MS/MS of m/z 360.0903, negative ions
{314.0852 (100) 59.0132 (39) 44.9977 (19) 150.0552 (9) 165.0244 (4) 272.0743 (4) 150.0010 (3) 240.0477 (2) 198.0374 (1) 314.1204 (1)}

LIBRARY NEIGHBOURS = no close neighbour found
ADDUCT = [M+HCOO]-
NEUTRAL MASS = 315.0929
CANDIDATE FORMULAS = C11H20Cl2FN3O2 (+1.4 ppm), C12H17F4NO2S (+1.5 ppm), C10H14FN7O2S (+2.3 ppm), C17H17NO3S (-2.6 ppm), C17H14FNO4 (+4.5 ppm); 25 CHNOPSFCl formulas within 5 ppm
FORMULA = C17H17NO3S
RDBE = 10
SMILES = CC(=O)Nc1ccc(Sc2ccccc2COC(C)=O)cc1
INSTRUMENT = Orbitrap ID-X
COLLISION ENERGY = NCE 15/20/60 merged
